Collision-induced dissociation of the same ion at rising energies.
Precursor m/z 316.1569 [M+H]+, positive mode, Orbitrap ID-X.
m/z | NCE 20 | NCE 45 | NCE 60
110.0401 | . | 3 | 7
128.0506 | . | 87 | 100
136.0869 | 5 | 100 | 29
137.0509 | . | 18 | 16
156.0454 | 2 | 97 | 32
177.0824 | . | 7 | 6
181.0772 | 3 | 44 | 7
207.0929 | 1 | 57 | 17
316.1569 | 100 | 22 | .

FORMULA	C16H18FN5O
SMILES	Cc1cnc(C(=O)N2CCN(c3ncncc3C)CC2)c(F)c1
